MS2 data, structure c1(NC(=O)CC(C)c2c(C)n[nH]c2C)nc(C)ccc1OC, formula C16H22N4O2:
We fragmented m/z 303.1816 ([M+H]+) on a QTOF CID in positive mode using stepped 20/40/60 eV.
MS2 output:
over 30%: [123.0926 [C7H11N2+], 139.0875 [C7H11N2O+], 181.0980 [C9H13N2O2+], 303.1823 [C16H23N4O2+]]
5 to 30%: [124.0640 [C6H8N2O+]]
up to 5%: [82.0663 [C5H8N+], 92.0504 [C6H6N+], 95.0613 [C5H7N2+], 96.0687 [C5H8N2+], 122.0612 [C7H8NO+], 123.0566 [C6H7N2O+], 163.0875 [C9H11N2O+], 207.1137 [C11H15N2O2+]]
